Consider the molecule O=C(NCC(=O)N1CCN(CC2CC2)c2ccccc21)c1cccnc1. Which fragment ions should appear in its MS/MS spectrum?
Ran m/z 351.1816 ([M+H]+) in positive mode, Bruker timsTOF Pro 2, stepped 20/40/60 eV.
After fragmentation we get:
DOMINANT | 189.1395; 147.0925; 106.0295; 134.0846
INTERMEDIATE | 135.0560; 135.0921; 133.0768; 78.0348; 163.0511; 189.1029; 351.1828
MINOR | 132.0686; 161.1081; 279.1252; 107.0612
CCS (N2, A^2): 181.5
